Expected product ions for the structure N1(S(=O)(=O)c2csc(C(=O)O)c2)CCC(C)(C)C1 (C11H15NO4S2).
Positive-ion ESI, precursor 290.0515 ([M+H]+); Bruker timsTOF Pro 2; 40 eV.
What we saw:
<mz>192.9436 190.9475 142.9799 126.9857 124.0879 107.0605 98.9931 98.9895 98.0980 96.0809 84.0807 83.0731 82.9953 81.0705 79.0560 76.9509 73.0105 70.9942</mz>
<abundance>6 94 27 58 100 2 8 5 69 5 6 4 22 5 3 9 2 3</abundance>
<annotation>"" "C5H3O4S2+" "" "C5H3O2S+" "" "" "" "C4H3OS+" "C6H12N+" "C6H10N+" "C5H10N+" "C5H9N+" "C4H3S+" "C6H9+" "" "" "" ""</annotation>
CCS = 162.1
